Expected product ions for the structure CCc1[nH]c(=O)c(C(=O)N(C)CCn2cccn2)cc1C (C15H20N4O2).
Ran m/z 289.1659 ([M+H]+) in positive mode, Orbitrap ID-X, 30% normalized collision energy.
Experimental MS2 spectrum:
strong (>30%): 182.0811 221.1284
medium (5-30%): 126.1024 164.0705
weak (<5%): 58.0651
